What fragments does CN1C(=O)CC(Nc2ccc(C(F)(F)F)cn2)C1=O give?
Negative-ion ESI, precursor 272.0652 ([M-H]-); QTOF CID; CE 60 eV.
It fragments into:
big peaks (>30%)	94.0087,147.0366
mid-size peaks (5-30%)	161.0343,114.0159,74.0024,167.0435,155.0432,126.0172
small peaks (<5%)	187.0484,200.0193
